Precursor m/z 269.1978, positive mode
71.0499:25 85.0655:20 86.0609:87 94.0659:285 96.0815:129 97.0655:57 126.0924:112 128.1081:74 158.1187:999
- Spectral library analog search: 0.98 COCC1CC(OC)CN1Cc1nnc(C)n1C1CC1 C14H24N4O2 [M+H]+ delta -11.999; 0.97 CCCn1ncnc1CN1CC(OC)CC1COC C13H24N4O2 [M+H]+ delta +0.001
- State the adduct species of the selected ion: [M+H]+
- What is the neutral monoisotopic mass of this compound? 268.1899
- So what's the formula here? C13H24N4O2
- What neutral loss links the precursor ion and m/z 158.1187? C5H9N3
- Structure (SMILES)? CCn1c(C)nnc1CN1CC(OC)CC1COC
- Which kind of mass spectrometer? Bruker timsTOF Pro 2
- CE: 40 eV
- Collision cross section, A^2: 160.3
